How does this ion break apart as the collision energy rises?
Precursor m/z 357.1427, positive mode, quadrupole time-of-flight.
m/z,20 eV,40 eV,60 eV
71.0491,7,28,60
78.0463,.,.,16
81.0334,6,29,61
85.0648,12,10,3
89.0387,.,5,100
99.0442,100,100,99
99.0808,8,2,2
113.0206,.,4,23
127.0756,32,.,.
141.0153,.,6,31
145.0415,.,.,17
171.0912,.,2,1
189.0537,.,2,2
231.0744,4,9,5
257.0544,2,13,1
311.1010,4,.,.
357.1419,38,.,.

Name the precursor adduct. [M+H]+. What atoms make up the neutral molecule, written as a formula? C17H19F3N2O3. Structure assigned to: 5-(3-ethoxycyclobutyl)-3-{4-[(2,2,2-trifluoroethoxy)methyl]phenyl}-1,2,4-oxadiazole. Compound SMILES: CCOC1CC(c2nc(-c3ccc(COCC(F)(F)F)cc3)no2)C1.
